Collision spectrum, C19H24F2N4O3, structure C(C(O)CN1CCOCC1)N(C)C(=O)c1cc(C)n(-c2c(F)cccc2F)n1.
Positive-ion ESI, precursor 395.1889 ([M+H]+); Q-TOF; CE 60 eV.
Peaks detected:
m/z intensity annotation
100.076 6.8 C5H10NO+
126.092 5.6 C7H12NO+
140.031 4.9
152.031 9.7
154.047 2.2
178.034 5.6 C9H4F2N2+
221.053 100.0 C11H7F2N2O+
CCS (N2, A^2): 190.7
